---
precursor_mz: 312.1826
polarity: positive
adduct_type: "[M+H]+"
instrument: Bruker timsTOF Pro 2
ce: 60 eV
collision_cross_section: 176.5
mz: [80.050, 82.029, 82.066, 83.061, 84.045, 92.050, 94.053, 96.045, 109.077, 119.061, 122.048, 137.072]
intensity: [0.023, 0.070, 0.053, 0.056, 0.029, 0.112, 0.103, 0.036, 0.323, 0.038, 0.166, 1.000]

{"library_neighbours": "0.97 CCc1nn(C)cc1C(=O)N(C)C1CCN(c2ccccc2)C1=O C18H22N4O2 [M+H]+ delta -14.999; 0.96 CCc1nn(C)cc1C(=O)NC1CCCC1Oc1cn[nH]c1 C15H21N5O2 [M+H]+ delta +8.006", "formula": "C17H21N5O", "precursor_ion": "C17H22N5O+", "smiles": "CCc1nn(C)cc1C(=O)Nc1nc2cc(C)ccc2n1CC", "name": "3-ethyl-N-(1-ethyl-5-methyl-1H-1,3-benzodiazol-2-yl)-1-methyl-1H-pyrazole-4-carboxamide"}
